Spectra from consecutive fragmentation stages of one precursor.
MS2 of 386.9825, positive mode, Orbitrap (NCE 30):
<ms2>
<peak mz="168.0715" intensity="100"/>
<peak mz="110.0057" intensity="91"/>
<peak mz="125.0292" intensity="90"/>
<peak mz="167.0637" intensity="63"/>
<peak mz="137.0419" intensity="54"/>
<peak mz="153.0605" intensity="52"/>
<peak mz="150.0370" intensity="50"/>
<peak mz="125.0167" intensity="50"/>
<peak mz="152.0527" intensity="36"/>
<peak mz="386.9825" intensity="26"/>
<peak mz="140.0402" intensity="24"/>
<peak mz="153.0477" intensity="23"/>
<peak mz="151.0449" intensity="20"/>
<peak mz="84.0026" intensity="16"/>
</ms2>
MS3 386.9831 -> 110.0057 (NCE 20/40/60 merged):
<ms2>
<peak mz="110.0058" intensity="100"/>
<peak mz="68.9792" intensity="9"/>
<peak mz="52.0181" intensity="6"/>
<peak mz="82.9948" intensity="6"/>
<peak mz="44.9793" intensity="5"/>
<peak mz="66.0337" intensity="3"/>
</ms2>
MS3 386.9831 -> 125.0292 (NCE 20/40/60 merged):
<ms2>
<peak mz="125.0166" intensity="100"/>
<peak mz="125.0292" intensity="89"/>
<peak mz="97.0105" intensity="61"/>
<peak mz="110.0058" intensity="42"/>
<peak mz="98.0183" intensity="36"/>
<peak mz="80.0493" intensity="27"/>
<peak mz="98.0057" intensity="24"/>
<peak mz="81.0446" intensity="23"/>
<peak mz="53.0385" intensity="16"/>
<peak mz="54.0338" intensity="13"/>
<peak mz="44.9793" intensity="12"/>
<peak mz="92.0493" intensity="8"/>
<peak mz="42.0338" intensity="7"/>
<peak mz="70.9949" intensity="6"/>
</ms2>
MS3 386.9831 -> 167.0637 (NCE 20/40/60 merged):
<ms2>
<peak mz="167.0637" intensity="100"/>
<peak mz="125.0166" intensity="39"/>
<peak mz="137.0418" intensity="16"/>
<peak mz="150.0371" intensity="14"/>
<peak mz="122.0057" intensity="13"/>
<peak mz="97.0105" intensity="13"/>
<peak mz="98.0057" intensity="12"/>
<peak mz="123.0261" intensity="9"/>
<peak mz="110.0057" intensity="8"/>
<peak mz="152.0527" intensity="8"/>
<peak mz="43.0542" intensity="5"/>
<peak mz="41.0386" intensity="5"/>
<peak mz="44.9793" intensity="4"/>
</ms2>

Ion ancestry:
C14H16BrN2O2S2+ -(C9H12BrNO2S)-> C5H4NS+
C14H16BrN2O2S2+ -(C6H5BrO2S)-> C8H11N2S+
Q: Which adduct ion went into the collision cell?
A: [M+H]+
Q: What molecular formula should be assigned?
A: C14H15BrN2O2S2
Q: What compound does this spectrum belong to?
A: 4-bromo-N'-[2-methyl-1-(2-thienyl)propylidene]benzenesulfonohydrazide
Q: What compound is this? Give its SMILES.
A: CC(C)C(=NNS(=O)(=O)c1ccc(Br)cc1)c1cccs1
